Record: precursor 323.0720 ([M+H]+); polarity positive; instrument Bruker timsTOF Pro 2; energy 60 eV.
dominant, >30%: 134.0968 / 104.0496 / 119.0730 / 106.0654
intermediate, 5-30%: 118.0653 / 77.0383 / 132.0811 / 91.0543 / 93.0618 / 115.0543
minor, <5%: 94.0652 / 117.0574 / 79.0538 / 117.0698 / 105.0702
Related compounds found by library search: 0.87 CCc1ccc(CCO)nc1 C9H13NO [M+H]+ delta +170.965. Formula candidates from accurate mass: C12H11FN6O2S (-0.3 ppm), C16H16Cl2N2O (+2.3 ppm), C7H20ClN4O4PS (+4.9 ppm), C13H20FO2PS2 (+6.5 ppm); 95 CHNOPSFCl formulas within 10 ppm. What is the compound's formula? C16H16Cl2N2O. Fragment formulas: 134.0968 C9H12N+; 119.0730 C8H9N+; 118.0653 C8H8N+; 106.0654 C7H8N+; 104.0496 C7H6N+. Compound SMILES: CC(C(=O)Nc1ccc(Cl)cc1Cl)N(C)c1ccccc1.
